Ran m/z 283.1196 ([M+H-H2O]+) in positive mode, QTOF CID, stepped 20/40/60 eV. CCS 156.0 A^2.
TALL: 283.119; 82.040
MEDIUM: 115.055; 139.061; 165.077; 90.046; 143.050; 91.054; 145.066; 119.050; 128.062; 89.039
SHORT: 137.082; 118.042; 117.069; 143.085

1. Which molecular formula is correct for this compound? C15H16N4O3
2. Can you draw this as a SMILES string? CN(Cc1nnc[nH]1)C(=O)C1(C)Cc2ccccc2C(=O)O1
